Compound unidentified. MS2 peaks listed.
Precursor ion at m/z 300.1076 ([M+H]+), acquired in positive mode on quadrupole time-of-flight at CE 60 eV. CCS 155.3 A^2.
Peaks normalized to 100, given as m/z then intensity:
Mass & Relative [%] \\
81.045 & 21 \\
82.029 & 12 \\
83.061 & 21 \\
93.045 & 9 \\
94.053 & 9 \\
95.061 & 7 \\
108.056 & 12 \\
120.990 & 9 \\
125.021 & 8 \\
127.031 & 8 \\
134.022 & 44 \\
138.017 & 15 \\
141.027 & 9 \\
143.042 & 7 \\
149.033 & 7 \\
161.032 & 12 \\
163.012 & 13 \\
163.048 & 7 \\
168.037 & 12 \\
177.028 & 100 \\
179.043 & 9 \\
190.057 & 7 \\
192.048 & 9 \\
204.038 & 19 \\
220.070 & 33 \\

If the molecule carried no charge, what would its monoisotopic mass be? 299.0994. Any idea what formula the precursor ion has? C12H13F3N5O+. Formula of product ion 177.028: C6H4F3N2O+. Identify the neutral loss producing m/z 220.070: C4H4N2. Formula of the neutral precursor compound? C12H12F3N5O. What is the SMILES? COc1cc(C(F)(F)F)nc(N(C)Cc2ncccn2)n1.
